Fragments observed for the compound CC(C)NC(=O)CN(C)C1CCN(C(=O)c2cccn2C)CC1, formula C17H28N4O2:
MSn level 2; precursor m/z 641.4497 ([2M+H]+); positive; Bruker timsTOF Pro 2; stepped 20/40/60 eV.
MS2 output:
- major (> 30 %): 321.2275 [C17H29N4O2+]
- moderate (5–30 %): 94.0644 [C6H8N+]	108.0452 [C6H6NO+]
- minor (≤ 5 %): 84.0817 [C5H10N+]	191.1174 [C11H15N2O+]	234.1633
Collision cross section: 252.0
